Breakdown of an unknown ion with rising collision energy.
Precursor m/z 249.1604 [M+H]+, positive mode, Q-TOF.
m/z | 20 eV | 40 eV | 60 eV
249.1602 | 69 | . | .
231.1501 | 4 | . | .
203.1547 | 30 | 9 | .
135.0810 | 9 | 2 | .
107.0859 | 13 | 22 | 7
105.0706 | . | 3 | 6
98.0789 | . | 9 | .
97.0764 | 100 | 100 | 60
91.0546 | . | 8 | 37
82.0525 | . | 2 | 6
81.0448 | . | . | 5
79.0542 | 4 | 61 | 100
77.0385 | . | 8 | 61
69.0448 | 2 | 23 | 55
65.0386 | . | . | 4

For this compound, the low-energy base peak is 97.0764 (C5H9N2+) and the high-energy base peak is 79.0542 (C6H7+).
Q: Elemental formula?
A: C14H20N2O2
Q: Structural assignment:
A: C1C2CCC1CC(C(=O)O)(n1cc(CC)cn1)C2
Q: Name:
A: (1R,5S)-3-(4-ethyl-1H-pyrazol-1-yl)bicyclo[3.2.1]octane-3-carboxylic acid
